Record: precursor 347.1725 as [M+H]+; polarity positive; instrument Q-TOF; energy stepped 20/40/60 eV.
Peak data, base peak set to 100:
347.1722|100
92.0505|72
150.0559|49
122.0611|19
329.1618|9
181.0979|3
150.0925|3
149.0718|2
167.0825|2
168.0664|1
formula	C17H22N4O4
smiles	c1nn(CC)cc1OC1COCC1NC(=O)c1ncc(C)cc1OC
